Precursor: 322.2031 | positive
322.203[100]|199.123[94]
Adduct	[M+H]+
Neutral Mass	321.1953
Formula	C19H23N5
Precursor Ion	C19H24N5+
Fragments	199.123 C13H15N2+
Smiles	Cc1cnc(N(C)C2CCCN(Cc3cccc(C#N)c3)C2)nc1
Instrument	Orbitrap ID-X
Collision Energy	NCE 20
